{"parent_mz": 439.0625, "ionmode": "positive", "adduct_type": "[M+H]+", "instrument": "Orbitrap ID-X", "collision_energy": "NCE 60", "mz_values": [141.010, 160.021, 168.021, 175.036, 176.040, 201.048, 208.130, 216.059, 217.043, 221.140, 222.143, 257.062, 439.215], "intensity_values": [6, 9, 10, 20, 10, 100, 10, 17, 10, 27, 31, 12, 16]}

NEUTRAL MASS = 438.0553
PRECURSOR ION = C21H16ClN4O3S+
FRAGMENTS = 216.059 C11H10N3S+, 168.021 C8H7ClNO+, 160.021 C9H6NS+
FORMULA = C21H15ClN4O3S
RDBE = 16
GROUPS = lactam, benzene ring, thiazole, aryl chloride
SMILES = Cc1nc(-c2ccc(-c3noc(CN4C(=O)COc5ccc(Cl)cc54)n3)cc2)cs1
